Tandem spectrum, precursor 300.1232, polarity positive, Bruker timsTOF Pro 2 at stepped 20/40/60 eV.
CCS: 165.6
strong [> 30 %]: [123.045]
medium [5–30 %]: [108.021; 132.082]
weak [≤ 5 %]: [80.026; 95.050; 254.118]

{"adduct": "[M+H]+", "formula": "C17H17NO4", "smiles": "CCc1occc1C(=O)N1CCc2ccccc2C1C(=O)O", "name": "2-(2-ethylfuran-3-carbonyl)-1,2,3,4-tetrahydroisoquinoline-1-carboxylic acid"}
